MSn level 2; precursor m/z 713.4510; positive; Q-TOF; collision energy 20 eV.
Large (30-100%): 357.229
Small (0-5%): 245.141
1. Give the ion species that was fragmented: [2M+H]+
2. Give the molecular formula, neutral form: C20H28N4O2
3. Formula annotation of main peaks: 357.229 C20H29N4O2+
4. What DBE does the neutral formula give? 9
5. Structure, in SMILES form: Cc1nc(C(=O)NC2CCOC(C)(C)C2)nn1-c1ccccc1C(C)C
